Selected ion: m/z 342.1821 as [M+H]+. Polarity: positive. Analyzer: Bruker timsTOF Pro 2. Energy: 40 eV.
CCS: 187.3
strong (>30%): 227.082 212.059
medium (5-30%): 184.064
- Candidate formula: C19H23N3O3
- Give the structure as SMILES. COc1ccccc1Nc1ncccc1C(=O)NC(C)C1CCCO1
- Compound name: 2-[(2-methoxyphenyl)amino]-N-[1-(oxolan-2-yl)ethyl]pyridine-3-carboxamide
